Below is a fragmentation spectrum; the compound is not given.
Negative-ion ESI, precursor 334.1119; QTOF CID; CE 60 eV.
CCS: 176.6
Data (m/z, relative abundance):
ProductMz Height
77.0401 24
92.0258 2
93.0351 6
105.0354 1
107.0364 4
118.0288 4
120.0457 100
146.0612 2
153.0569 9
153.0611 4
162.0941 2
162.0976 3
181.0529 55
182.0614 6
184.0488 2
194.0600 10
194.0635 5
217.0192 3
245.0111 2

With [M-H]- as the ion type, we get M = 334.1119 + 1.0073 = 335.1192.
Candidates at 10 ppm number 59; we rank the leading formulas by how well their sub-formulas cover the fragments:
C17H21NO4S +0.1 ppm, 99%
C11H22N5O3PS +3.2 ppm, 98%
C10H18FN7O3S +4.7 ppm, 98%
C15H15F2N5O2 -0.6 ppm, 97%
While C17H21NO4S and C11H22N5O3PS explain an equal share of the peaks, the assignment goes to C17H21NO4S (+0.1 ppm, RDBE 8).
Given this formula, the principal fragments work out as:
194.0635 C10H12NOS-, loss of C7H8O3
120.0457 C7H6NO-, loss of C10H14O3S
118.0288 C7H4NO-, loss of C10H16O3S
93.0351 C6H5O-, loss of C11H15NO3S
77.0401 C6H5-, loss of C11H15NO4S
Parts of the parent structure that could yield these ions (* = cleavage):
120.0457 *CN(*)c1cccc(O)c1
118.0288 *CN(*)c1cccc(O)c1
93.0351 *c1cccc(O)c1
Our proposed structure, c1c(O)cccc1N(CC(C)C)S(=O)(=O)c1ccccc1OC, matches the formula C17H21NO4S.
